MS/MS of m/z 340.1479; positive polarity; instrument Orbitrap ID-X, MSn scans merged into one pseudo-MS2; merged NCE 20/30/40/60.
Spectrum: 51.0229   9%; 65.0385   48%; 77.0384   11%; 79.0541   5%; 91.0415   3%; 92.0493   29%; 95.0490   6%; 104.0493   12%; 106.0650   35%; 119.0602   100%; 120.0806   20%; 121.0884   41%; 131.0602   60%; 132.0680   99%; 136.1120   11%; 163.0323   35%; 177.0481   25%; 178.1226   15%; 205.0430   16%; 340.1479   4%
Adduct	[M+H]+
Formula	C19H21N3OS
Precursor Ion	C19H22N3OS+
Diagnostic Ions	77.0384 = phenyl
Rdbe	11
Smiles	Cc1cc(C)c(NC(=O)CSCc2nc3ccccc3[nH]2)c(C)c1
Name	2-[(1H-benzimidazol-2-ylmethyl)sulfanyl]-N-mesitylacetamide
